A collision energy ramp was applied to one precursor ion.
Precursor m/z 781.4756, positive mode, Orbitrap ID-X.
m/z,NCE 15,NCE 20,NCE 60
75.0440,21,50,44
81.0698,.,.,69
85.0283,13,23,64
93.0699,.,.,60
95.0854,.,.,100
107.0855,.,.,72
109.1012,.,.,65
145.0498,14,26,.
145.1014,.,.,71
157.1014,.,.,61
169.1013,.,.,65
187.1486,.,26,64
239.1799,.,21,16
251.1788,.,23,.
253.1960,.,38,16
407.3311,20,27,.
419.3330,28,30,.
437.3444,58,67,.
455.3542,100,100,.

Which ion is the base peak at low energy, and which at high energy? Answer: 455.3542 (C30H47O3+) and 95.0854 (C7H11+), respectively.
Adduct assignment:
[M+H]+
Formula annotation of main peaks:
455.3542 C30H47O3+, 419.3330 C30H43O+, 407.3311 C29H43O+, 253.1960 C19H25+, 251.1788 C19H23+, 239.1799 C18H23+, 187.1486 C14H19+, 169.1013 C13H13+
Proposed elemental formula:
C42H68O13
Likely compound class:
Terpene glycosides
Write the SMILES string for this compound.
CC1(C)CCC23COC4(C=CC5C6(C)CCC(OC7OC(C)C(O)C(OC8OC(CO)C(O)C(O)C8O)C7O)C(C)(CO)C6CCC5(C)C4(C)CC2O)C3C1
Dominant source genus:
Bupleurum
